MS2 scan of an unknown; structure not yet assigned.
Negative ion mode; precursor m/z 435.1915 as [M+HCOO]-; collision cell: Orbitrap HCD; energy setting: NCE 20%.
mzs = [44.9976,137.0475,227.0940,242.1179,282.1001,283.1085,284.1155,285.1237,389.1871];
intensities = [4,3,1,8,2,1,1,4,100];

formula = C24H26N2O3
groups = amide, benzene ring, pyridine
smiles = Cc1ccc(COc2cn(CC(=O)NCCc3ccccc3)c(C)cc2=O)cc1
